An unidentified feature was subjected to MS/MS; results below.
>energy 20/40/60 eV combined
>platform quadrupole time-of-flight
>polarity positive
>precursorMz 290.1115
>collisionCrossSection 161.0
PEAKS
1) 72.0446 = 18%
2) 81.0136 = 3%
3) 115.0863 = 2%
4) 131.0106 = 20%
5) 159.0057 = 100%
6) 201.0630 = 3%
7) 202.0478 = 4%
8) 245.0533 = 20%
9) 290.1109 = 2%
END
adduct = [M+H]+
neutral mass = 289.1038
precursor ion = C12H15F3N3O2+
fragments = 245.0533 C10H8F3N2O2+, 202.0478 C9H7F3NO+, 159.0057 C7H2F3O+, 131.0106 C6H2F3+, 72.0446 C3H6NO+
neutral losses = C2H7N (dimethylamine or ethylamine) to 245.0533
formula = C12H14F3N3O2
rdbe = 6
groups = amide; urea; benzene ring; aryl fluoride
smiles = CN(C)C(=O)NCCNC(=O)c1cc(F)c(F)cc1F
